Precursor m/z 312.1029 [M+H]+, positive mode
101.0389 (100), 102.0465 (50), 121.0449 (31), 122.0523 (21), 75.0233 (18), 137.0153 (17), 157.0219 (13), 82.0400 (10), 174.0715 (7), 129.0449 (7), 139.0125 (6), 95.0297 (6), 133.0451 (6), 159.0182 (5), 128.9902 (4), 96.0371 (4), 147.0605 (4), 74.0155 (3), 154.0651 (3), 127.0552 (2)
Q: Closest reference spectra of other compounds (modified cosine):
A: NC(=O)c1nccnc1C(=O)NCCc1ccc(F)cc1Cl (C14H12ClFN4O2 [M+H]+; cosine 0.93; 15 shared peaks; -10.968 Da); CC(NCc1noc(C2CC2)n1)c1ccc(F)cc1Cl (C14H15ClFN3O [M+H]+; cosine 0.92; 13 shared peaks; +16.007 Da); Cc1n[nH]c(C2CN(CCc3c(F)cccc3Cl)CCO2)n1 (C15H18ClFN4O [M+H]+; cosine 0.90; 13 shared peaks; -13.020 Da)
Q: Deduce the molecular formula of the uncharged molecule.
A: C13H15ClFN5O
Q: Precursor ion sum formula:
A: C13H16ClFN5O+
Q: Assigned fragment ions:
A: 122.0523 C8H7F+; 121.0449 C8H6F+; 101.0389 C8H5+
Q: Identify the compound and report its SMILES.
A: CNC(=O)NCc1cn(C(C)c2cccc(Cl)c2F)nn1
Q: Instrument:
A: Bruker timsTOF Pro 2
Q: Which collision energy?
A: 60 eV
Q: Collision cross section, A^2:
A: 171.0
